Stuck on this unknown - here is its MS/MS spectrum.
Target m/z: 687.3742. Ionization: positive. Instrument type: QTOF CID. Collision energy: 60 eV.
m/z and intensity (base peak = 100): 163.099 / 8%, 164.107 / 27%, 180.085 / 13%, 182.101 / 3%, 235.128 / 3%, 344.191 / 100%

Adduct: [2M+H]+
Fragments: 344.191 C18H26N5S+; 182.101 C10H16NS+; 180.085 C10H14NS+; 164.107 C8H12N4+; 163.099 C8H11N4+
Formula: C18H25N5S
Rdbe: 9
Smiles: N1(Cc2csc(C3CCCCC3)n2)CCn2c(nnc2C2CC2)C1
